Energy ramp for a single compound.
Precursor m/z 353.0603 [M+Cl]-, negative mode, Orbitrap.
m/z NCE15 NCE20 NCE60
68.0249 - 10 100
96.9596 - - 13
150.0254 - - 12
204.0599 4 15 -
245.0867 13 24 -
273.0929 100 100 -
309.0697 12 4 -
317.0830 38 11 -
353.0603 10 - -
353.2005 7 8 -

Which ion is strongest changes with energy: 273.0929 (C12H13N6S-) at the low end, 68.0249 (C2H2N3-) at the high end.
1. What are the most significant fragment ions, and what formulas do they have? 317.0830 C13H13N6O2S-; 273.0929 C12H13N6S-; 204.0599 C10H10N3S-; 150.0254 C7H6N2S-; 68.0249 C2H2N3-
2. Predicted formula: C13H14N6O2S
3. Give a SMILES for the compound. c1(NCCn2cc(C(=O)O)nn2)ncnc2sc(CC)cc12
